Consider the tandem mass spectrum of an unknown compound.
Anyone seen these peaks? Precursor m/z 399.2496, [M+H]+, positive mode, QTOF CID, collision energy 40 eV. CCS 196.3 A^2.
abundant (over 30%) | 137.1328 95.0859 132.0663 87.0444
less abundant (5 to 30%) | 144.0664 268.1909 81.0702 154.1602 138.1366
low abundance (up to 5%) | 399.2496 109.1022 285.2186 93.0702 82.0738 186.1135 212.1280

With [M+H]+ as the ion type, we get M = 399.2496 - 1.0073 = 398.2423.
Of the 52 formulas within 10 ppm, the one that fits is C20H34N2O6 (+1.6 ppm, RDBE 5).
Peak-by-peak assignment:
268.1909 C15H26NO3+, loss of C5H9NO3
154.1602 C10H20N+, loss of C10H15NO6
144.0664 C6H10NO3+, loss of C14H25NO3
137.1328 C10H17+, loss of C10H18N2O6
132.0663 C5H10NO3+, loss of C15H25NO3
109.1022 C8H13+, loss of C12H22N2O6
95.0859 C7H11+, loss of C13H24N2O6
87.0444 C4H7O2+, loss of C16H28N2O4
81.0702 C6H9+, loss of C14H26N2O6
Fragment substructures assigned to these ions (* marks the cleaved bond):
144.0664 *CNC(=O)C1COCCO1
137.1328 *CC1(C)CC(*)CC(C)(C)C1
So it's C1(NC(=O)C2COCCO2)CC(C)(C)CC(C)(CNC(=O)C2COCCO2)C1, which fits C20H34N2O6.
